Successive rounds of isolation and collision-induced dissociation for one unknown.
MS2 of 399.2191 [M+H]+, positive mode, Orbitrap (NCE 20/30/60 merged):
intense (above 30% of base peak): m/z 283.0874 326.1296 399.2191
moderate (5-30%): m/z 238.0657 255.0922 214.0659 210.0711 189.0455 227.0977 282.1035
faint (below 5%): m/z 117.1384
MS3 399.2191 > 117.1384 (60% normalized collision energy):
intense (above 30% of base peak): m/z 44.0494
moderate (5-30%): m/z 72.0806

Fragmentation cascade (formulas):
C22H28FN4O2+ -(C16H11FN2O2)-> C6H17N2+
Molecular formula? C22H27FN4O2. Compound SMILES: CCN(CC)CCNC(=O)c1c(C)[nH]c(C=C2C(=O)Nc3ccc(F)cc32)c1C. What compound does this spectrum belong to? Sunitinib.
